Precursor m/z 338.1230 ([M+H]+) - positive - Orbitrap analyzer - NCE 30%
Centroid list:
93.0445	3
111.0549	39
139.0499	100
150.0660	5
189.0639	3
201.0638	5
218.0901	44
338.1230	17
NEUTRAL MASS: 337.1150
PRECURSOR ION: C15H15F3N5O+
FRAGMENTS: 218.0901 C9H11F3N3+; 201.0638 C9H8F3N2+; 189.0639 C8H8F3N2+; 150.0660 C7H8N3O+; 93.0445 C5H5N2+
FORMULA: C15H14F3N5O
RDBE: 10
GROUPS: amide, pyridine, pyrrolidine, pyrimidine, trifluoromethyl
SMILES: c1cc(C(F)(F)F)nc(C2CCN(C(=O)c3ncccc3N)C2)n1
